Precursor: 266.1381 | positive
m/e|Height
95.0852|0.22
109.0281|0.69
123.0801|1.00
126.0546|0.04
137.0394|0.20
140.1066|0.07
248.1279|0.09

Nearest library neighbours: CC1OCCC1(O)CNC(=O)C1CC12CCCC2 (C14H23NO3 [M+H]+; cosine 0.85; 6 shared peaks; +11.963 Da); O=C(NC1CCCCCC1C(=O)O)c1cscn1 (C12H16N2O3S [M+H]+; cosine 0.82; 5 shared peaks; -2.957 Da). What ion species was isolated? [M+H]+. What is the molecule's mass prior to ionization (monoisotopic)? 265.1314. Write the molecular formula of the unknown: C14H19NO4. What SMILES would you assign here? Cc1occc1C(=O)NC1CCCCCC1C(=O)O. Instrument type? Orbitrap ID-X. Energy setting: NCE 30.
